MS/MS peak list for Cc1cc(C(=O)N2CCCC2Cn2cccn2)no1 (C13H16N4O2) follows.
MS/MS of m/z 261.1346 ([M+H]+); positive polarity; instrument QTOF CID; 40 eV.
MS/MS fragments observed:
(82.0657;4) / (84.0812;4) / (110.0241;100) / (110.0607;5) / (193.0976;29)
